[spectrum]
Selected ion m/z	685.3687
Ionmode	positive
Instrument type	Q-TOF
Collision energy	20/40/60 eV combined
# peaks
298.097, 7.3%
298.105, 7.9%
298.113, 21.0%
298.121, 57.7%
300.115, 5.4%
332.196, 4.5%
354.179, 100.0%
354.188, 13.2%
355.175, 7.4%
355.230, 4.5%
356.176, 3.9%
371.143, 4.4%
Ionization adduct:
[2M+Na]+
Predicted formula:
C18H25N3O3
